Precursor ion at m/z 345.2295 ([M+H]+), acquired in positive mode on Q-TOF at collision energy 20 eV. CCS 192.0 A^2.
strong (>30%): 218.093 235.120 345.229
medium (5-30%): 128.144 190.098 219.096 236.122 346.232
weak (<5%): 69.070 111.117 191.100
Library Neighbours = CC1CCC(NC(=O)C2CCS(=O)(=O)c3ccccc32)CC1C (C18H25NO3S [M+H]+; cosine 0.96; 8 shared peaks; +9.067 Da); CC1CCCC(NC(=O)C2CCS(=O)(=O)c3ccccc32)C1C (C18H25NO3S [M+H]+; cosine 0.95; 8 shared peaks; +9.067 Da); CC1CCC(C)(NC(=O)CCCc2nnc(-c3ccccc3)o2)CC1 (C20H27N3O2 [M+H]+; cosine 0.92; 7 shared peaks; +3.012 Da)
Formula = C19H28N4O2
Fragments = 235.120 C11H15N4O2+, 218.093 C11H12N3O2+, 190.098 C10H12N3O+, 128.144 C8H18N+
Smiles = Cc1nc(C#N)c(N2CCC(C(=O)NC3CCCC(C)CC3)CC2)o1
